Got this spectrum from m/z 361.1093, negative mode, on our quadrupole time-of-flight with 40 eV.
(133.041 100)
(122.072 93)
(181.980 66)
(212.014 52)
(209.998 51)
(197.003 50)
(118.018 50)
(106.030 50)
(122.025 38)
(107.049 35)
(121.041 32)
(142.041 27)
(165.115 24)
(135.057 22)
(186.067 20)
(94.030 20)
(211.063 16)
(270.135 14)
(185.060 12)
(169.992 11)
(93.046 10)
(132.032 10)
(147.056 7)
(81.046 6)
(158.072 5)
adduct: [M-H]-
formula: C15H18N6O3S
fragments: 209.998 C7H4N3O3S-, 133.041 C7H5N2O-, 122.072 C6H8N3-
groups: tertiary amine, sulfonamide, pyridine, piperazine, imidazole
smiles: Cc1noc2ncc(S(=O)(=O)N3CCN(C)C(c4ncc[nH]4)C3)cc12
